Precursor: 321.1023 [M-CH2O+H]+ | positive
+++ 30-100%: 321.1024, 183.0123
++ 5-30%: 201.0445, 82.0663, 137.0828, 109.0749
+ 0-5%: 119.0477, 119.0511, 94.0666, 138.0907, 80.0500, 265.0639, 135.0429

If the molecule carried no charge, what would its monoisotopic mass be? 350.1049
Candidate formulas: C10H22O13 (-1.3 ppm), C15H18N4O4S (+2.0 ppm), C11H18N4O9 (-5.1 ppm), C11H22Cl2F2N4O2 (-9.1 ppm), C15H23FO4S2 (+9.7 ppm); 103 CHNOPSFCl formulas within 10 ppm
Neutral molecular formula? C15H18N4O4S
Propose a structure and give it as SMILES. n1n[nH]cc1C1CN(S(=O)(=O)c2ccc3c(c2)CCO3)CC1OC
Name: 4-[(3S,4S)-1-(2,3-dihydro-1-benzofuran-5-sulfonyl)-4-methoxypyrrolidin-3-yl]-1H-1,2,3-triazole
MS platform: Bruker timsTOF Pro 2
Collision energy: 20 eV
CCS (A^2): 175.2
